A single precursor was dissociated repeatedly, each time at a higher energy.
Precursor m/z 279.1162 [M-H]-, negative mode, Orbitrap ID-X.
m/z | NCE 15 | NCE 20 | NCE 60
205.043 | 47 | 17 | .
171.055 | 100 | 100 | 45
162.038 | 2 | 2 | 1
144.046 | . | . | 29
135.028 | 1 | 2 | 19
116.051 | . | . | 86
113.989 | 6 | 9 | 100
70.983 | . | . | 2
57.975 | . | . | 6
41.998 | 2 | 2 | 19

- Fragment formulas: 205.043 C10H9N2OS-, 144.046 C9H6NO-, 116.051 C8H6N-, 113.989 C3H2N2OS-, 41.998 CNO-
- Provide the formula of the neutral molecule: C14H20N2O2S
- Give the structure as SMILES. CC(C)(C)OC(=O)NC(Cc1ccccc1)C(N)=S
